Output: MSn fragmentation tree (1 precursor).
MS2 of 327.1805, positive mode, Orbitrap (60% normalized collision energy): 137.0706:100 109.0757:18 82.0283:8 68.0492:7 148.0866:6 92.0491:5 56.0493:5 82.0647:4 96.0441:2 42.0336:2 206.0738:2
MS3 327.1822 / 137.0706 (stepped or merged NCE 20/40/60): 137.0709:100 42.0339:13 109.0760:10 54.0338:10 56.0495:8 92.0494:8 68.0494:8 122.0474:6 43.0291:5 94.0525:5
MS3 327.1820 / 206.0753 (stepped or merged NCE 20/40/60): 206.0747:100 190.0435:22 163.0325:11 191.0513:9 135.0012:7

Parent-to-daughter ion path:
C18H23N4O2+, minus C11H14N2O gives C7H9N2O+
adduct	[M+H]+
formula	C18H22N4O2
smiles	CCc1nn(C)cc1C(=O)NC1CCC(=O)NC1c1ccccc1
